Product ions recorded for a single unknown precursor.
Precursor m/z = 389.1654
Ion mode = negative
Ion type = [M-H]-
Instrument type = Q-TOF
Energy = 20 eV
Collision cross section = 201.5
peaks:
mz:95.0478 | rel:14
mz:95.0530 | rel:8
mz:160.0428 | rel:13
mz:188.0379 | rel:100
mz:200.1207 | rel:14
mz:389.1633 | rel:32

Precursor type [M-H]-; M(neutral) = 389.1654 + 1.0073 = 390.1727 Da.
Searched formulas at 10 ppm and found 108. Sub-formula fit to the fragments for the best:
C13H25F3N4O6 +0.1 ppm, 100%
C19H26N4O3S +0.3 ppm, 100%
C17H28F2N4S2 +0.8 ppm, 100%
C19H26N4O3S or C13H25F3N4O6? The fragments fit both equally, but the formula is C19H26N4O3S (+0.3 ppm, RDBE 9).
What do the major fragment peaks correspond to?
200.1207 C12H14N3-, loss of C7H11NO3S
188.0379 C7H10NO3S-, loss of C12H15N3
160.0428 C6H10NO2S-, loss of C13H15N3O
Correct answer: c1(C)cn(C(C)c2ccccc2)nc1NC(=O)NCC1CCS(=O)(=O)CC1 with formula C19H26N4O3S
